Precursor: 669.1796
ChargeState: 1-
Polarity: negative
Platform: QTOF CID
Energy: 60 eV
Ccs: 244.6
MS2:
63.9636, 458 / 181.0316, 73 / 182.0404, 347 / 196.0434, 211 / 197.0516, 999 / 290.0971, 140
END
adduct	[2M-H]-
formula	C15H17N3O4S
smiles	CC(C)(C(=O)O)c1ccc(S(=O)(=O)NCc2ncccn2)cc1
